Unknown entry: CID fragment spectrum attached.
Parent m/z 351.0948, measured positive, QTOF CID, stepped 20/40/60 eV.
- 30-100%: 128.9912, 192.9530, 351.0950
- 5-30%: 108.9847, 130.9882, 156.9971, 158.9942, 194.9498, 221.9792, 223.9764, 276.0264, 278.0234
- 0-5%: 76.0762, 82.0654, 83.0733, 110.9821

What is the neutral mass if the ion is [M+H]+? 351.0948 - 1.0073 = 350.0875 Da.
10 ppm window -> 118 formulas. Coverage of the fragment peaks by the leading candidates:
C12H19N2O8P -1.1 ppm, 87%
C14H20ClFN2O3S +2.3 ppm, 87%
C13H20FN2O4PS +2.8 ppm, 88%
C14H20ClFN2O3S and C13H20FN2O4PS tie on the fragments. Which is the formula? C14H20ClFN2O3S (+2.3 ppm, RDBE 5).
Assigned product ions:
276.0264 C11H12ClFNO2S+, loss of C3H9NO
221.9792 C7H6ClFNO2S+, loss of C7H15NO
192.9530 C6H3ClFO2S+, loss of C8H18N2O
83.0733 C5H9N+, loss of C9H12ClFNO3S
82.0654 C5H8N+, loss of C9H13ClFNO3S
76.0762 C3H10NO+, loss of C11H11ClFNO2S
Fragment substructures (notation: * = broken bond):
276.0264 *C1CCN(S(=O)(=O)c2ccc(F)c(Cl)c2)CC1
192.9530 *S(=O)(=O)c1ccc(F)c(Cl)c1
83.0733 *C1CCN(*)CC1
82.0654 *C1CCN(*)CC1
What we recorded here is 2-{[1-(3-chloro-4-fluorobenzenesulfonyl)piperidin-4-yl](methyl)amino}ethan-1-ol, with formula C14H20ClFN2O3S and SMILES CN(CCO)C1CCN(S(=O)(=O)c2ccc(F)c(Cl)c2)CC1.
